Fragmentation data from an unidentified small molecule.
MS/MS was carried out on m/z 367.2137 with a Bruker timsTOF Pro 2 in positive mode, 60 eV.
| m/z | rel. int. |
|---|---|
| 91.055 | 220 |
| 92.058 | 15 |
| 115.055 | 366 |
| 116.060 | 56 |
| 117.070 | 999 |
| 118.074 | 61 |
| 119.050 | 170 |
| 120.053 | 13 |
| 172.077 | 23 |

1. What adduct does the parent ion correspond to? [M+H]+
2. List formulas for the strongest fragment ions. 91.055 C7H7+
3. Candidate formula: C21H26N4O2
4. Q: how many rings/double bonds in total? 11
5. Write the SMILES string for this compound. Cc1ccc(-c2cnc(Cn3nc(C)c(C4COCCN4C)c3C)o2)cc1
